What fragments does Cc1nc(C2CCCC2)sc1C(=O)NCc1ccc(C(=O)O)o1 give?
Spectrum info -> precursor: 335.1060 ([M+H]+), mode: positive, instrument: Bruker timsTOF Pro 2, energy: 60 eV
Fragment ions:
m/e;Abund
70.9954;32
79.0185;89
96.0812;65
97.0287;73
100.0219;49
112.0220;30
113.0296;63
113.0425;47
125.0237;84
126.0377;57
138.0374;31
139.0454;68
166.0690;42
168.0847;100
194.0637;41
211.0907;71
Collision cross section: 179.6
